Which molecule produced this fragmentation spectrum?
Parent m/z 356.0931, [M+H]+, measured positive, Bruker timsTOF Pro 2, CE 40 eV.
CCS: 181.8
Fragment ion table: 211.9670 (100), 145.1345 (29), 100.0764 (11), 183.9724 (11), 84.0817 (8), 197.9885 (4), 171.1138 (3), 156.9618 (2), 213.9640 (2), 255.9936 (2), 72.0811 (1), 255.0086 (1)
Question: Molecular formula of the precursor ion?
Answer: C16H20Cl2N3O2+
Question: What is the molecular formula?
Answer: C16H19Cl2N3O2
Question: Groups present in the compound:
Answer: amide; tertiary amine; benzene ring; indole; morpholine; aryl chloride
Question: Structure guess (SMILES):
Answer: CN(C)CC1CN(C(=O)c2[nH]c3ccc(Cl)cc3c2Cl)CCO1
